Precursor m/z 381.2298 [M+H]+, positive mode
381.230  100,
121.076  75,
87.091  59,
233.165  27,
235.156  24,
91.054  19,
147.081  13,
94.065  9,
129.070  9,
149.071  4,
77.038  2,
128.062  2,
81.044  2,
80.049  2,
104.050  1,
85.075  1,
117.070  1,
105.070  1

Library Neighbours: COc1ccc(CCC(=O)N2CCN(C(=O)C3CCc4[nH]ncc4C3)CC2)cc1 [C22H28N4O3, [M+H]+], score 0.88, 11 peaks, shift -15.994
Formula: C22H28N4O2
Fragments: 233.165 C14H21N2O+; 121.076 C7H9N2+; 87.091 C4H11N2+
Groups: amide, benzene ring, piperazine, pyrazole
Smiles: O=C(CCCc1ccccc1)N1CCN(C(=O)C2CCc3cn[nH]c3C2)CC1
Instrument: Bruker timsTOF Pro 2
Collision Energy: stepped 20/40/60 eV
Ccs: 182.3
